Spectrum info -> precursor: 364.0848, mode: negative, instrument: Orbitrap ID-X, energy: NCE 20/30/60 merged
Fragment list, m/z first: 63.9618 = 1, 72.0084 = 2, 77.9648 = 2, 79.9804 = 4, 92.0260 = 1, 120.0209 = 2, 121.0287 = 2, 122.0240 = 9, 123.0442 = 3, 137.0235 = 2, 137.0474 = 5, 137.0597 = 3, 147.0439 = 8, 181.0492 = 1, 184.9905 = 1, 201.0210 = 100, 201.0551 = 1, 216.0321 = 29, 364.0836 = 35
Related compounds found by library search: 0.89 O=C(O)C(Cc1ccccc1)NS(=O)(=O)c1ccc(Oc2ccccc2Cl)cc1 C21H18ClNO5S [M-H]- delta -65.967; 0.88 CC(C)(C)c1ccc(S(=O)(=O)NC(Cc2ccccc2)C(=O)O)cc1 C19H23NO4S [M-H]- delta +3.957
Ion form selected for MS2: [M-H]-
Possible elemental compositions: C17H19NO6S (-3.4 ppm), C15H13F2N5O4 (-4.1 ppm), C16H12ClN9 (+4.5 ppm); 56 CHNOPSFCl formulas within 5 ppm
Write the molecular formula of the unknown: C17H19NO6S
Precursor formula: C17H18NO6S-
Note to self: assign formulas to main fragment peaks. 216.0321 C8H10NO4S-; 201.0210 C8H9O4S-; 147.0439 C9H7O2-
Identify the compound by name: N-[(2,5-dimethoxyphenyl)sulfonyl]phenylalanine
Candidate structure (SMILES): COc1ccc(OC)c(S(=O)(=O)NC(Cc2ccccc2)C(=O)O)c1
